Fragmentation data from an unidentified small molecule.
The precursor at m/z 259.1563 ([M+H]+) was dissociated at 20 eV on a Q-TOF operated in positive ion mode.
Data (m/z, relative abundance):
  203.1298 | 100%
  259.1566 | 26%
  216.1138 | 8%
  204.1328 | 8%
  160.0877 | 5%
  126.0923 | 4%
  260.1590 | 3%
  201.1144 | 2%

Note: [M+H]+ assumed; M = 259.1563 - 1.0073 = 258.1490 Da.
Searched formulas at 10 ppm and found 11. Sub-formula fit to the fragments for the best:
C11H19FN4O2 -0.7 ppm, 92%
C12H23N2O2P -2.7 ppm, 92%
C13H23ClN2O -3.4 ppm, 92%
C14H18N4O +3.7 ppm, 92%
Parsimony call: C14H18N4O (+3.7 ppm, RDBE 8) beats C11H19FN4O2, which covers the fragments equally but needs more heteroatom kinds.
Fragment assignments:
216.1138 C12H14N3O+, loss of C2H5N
203.1298 C11H15N4+, loss of C3H4O
160.0877 C9H10N3+, loss of C5H9NO
126.0923 C7H12NO+, loss of C7H7N3
Compound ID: 1-[4-(1H-indazol-4-yl)piperazin-1-yl]propan-1-one; molecular formula C14H18N4O; SMILES CCC(=O)N1CCN(c2cccc3[nH]ncc23)CC1
